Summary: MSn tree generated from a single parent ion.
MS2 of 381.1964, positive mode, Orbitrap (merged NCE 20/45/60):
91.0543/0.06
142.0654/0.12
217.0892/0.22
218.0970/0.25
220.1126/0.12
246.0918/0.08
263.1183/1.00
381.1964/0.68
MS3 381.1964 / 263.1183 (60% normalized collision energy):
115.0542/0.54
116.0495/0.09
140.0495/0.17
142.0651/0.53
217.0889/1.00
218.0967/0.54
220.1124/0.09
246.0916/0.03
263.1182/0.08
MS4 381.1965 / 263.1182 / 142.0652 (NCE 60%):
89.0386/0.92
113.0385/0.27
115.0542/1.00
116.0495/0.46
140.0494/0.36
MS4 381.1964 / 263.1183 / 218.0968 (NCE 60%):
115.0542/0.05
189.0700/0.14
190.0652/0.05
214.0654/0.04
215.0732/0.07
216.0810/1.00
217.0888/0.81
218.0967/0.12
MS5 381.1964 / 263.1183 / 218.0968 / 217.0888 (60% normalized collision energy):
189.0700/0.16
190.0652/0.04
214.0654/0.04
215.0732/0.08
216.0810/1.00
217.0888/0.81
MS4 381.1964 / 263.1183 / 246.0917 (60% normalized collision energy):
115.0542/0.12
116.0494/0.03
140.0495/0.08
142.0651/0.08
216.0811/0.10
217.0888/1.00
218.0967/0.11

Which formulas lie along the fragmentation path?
C26H25N2O+, minus C9H10 gives C17H15N2O+, minus C7H7NO gives C10H8N+
C26H25N2O+, minus C9H10 gives C17H15N2O+, minus CH3NO gives C16H12N+, minus H gives C16H11N+
C26H25N2O+, minus C9H10 gives C17H15N2O+, minus H3N gives C17H12NO+
{"adduct": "[M+H]+", "formula": "C26H24N2O", "smiles": "CCC(NC(=O)c1c(C)c(-c2ccccc2)nc2ccccc12)c1ccccc1"}
